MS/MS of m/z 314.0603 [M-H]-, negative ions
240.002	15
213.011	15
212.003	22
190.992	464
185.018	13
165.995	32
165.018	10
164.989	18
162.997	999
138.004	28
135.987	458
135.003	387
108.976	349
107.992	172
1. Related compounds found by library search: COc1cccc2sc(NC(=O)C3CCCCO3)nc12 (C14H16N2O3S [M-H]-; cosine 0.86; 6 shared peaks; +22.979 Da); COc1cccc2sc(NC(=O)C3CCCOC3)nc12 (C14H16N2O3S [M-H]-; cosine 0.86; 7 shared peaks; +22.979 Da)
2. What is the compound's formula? C15H13N3O3S
3. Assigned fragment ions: 190.992 C8H3N2O2S-; 162.997 C7H3N2OS-; 135.003 C6H3N2S-
4. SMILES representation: COc1ccc(C(=O)Nc2nc3c(OC)cccc3s2)cn1
5. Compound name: 6-methoxy-N-(4-methoxy-1,3-benzothiazol-2-yl)pyridine-3-carboxamide
6. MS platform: Bruker timsTOF Pro 2
7. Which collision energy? 60 eV
8. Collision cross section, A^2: 174.7
